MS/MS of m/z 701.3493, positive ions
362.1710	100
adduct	[2M+Na]+
neutral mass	339.1808
formula	C17H21N7O
instrument	Bruker timsTOF Pro 2
collision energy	40 eV
ccs	263.6
